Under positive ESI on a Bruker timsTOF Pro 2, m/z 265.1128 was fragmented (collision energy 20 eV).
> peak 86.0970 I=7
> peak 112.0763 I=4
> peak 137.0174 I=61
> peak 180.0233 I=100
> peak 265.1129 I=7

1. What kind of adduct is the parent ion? [M+H]+
2. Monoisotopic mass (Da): 264.1045
3. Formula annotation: C12H16N4OS
4. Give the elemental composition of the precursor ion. C12H17N4OS+
5. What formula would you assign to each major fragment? 180.0233 C7H6N3OS+, 137.0174 C6H5N2S+, 112.0763 C6H10NO+, 86.0970 C5H12N+
6. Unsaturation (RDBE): 7
7. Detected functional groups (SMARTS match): urea; imidazole; thiazole
8. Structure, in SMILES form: c12nc(CNC(=O)N(CC)C3CC3)cn1ccs2
9. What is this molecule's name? 3-cyclopropyl-3-ethyl-1-({imidazo[2,1-b][1,3]thiazol-6-yl}methyl)urea
